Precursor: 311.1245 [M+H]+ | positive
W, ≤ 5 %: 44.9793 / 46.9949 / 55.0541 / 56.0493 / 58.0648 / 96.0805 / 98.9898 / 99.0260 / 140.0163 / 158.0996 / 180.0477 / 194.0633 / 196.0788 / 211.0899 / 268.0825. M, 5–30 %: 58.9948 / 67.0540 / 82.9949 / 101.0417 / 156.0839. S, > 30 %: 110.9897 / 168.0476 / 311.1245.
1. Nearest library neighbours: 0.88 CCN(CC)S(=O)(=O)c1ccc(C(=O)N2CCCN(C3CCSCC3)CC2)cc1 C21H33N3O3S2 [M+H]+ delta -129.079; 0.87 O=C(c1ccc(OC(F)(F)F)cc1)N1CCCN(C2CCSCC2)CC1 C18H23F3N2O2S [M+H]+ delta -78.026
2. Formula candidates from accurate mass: C15H22N2OS2 (-0.4 ppm), C7H15F5N6O2 (-1.4 ppm), C8H19F4N4O2P (-3.1 ppm), C13H23ClO6 (-3.5 ppm), C17H23ClOS (+4.5 ppm); 22 CHNOPSFCl formulas within 5 ppm
3. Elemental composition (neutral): C15H22N2OS2
4. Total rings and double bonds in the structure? 6
5. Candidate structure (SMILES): c1ccc(C(=O)N2CCCN(C3CCSCC3)CC2)s1
6. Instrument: Orbitrap ID-X, MSn scans merged into one pseudo-MS2
7. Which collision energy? stepped or merged NCE 20/40/45/60
